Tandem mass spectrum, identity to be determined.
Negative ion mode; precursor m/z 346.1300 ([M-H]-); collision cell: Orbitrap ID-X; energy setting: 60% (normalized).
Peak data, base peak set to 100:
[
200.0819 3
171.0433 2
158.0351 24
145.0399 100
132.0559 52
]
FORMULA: C19H17N5O2
SMILES: CCC(C(=O)Nc1nc2ccccc2[nH]1)n1cnc2ccccc2c1=O
